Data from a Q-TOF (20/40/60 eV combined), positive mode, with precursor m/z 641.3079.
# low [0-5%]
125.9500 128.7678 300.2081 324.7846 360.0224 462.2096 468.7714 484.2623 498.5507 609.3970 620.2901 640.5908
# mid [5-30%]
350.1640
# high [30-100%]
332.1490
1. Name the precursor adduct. [2M+Na]+
2. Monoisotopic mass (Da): 309.1590
3. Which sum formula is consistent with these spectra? C17H19N5O
